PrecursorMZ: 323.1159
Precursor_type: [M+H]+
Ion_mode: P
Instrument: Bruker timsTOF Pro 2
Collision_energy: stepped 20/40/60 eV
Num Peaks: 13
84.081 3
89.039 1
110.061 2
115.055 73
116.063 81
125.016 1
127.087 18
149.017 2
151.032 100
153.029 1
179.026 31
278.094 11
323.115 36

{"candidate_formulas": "C13H22O7S (0.0 ppm), C16H19ClN2O3 (+0.6 ppm), C8H17F3N4O6 (-4.3 ppm), C14H24ClO4P (-4.5 ppm), C9H13F3N8O2 (-8.5 ppm); 60 CHNOPSFCl formulas within 10 ppm", "formula": "C16H19ClN2O3", "diagnostic_ions": "84.081 = tetrahydropyridinium (piperidine type)", "rdbe": "8", "smiles": "O=C(N1CCCC(O)(C(N)=O)C1)C1(c2cccc(Cl)c2)CC1"}
